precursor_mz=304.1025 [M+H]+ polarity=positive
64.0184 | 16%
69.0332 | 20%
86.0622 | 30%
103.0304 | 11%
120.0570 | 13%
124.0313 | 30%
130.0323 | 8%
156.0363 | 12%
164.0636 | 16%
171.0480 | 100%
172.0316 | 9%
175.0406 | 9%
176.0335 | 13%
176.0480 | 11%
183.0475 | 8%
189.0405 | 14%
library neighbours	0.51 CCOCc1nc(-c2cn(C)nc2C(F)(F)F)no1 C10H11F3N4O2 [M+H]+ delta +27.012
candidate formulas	C11H12F3N5O2 (+3.0 ppm), C12H21Cl2F2NO (-5.3 ppm), C13H19ClFN3S (-6.6 ppm); 40 CHNOPSFCl formulas within 10 ppm
formula	C11H12F3N5O2
precursor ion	C11H13F3N5O2+
groups	amide; pyrazole; trifluoromethyl
smiles	Cn1cc(-c2noc(C(C)(C)C(N)=O)n2)c(C(F)(F)F)n1
instrument	Bruker timsTOF Pro 2
collision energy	60 eV
ccs	160.8
